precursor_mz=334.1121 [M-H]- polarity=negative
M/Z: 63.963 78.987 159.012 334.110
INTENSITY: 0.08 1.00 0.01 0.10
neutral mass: 335.1191
candidate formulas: C17H21NO4S (+0.7 ppm), C10H16ClF2N9 (+2.5 ppm), C12H16F3N5O3 (-3.4 ppm), C8H20F2N5O5P (+7.1 ppm); 57 CHNOPSFCl formulas within 10 ppm
formula: C17H21NO4S
precursor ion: C17H20NO4S-
smiles: CCc1ccc(C(C)NC(=O)c2ccc(CS(C)(=O)=O)o2)cc1
instrument: Bruker timsTOF Pro 2
collision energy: 20 eV
ccs: 191.1
